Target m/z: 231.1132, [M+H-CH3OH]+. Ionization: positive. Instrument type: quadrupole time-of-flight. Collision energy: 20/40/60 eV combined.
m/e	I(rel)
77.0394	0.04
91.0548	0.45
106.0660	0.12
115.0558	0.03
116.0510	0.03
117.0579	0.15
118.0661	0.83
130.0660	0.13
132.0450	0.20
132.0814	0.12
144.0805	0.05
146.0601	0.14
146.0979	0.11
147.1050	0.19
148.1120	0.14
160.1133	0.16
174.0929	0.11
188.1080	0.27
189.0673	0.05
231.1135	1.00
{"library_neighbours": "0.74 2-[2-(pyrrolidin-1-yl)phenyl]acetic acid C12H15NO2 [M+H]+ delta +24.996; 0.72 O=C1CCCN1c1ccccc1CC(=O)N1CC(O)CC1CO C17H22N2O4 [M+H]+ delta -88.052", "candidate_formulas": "C14H18N2O3 (+1.5 ppm), C11H19FN2O4 (-2.8 ppm), C9H18F4N2O2 (+6.5 ppm); 13 CHNOPSFCl formulas within 10 ppm", "formula": "C14H18N2O3", "fragments": "188.1080 C12H14NO+, 160.1133 C11H14N+, 147.1050 C10H13N+, 146.0601 C9H8NO+, 132.0450 C8H6NO+, 118.0661 C8H8N+, 117.0579 C8H7N+, 91.0548 C7H7+", "diagnostic_ions": "91.0548 = benzyl/tropylium", "smiles": "c1ccc2c(c1)N(C(=O)CNC(=O)OC)CCCC2", "name": "methyl N-[2-oxo-2-(2,3,4,5-tetrahydro-1H-1-benzazepin-1-yl)ethyl]carbamate"}
